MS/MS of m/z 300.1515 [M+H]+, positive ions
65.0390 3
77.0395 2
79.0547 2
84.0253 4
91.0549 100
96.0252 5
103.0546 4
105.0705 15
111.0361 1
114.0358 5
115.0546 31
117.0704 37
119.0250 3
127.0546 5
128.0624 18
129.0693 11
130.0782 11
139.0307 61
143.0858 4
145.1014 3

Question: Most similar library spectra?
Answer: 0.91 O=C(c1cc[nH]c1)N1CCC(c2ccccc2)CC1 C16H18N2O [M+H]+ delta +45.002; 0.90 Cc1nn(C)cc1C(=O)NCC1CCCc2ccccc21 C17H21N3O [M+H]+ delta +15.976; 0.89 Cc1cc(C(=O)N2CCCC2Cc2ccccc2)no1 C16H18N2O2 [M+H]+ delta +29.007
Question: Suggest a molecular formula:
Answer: C17H18FN3O
Question: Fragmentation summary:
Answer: 143.0858 C11H11+, 139.0307 C6H4FN2O+, 129.0693 C10H9+, 128.0624 C5H7FN3+, 127.0546 C10H7+, 117.0704 C9H9+, 115.0546 C9H7+, 96.0252 C5H3FN+
Question: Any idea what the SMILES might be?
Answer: O=C(Nc1ccncc1F)N1CCC(Cc2ccccc2)C1
Question: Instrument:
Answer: Bruker timsTOF Pro 2
Question: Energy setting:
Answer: 60 eV
Question: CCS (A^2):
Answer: 175.9
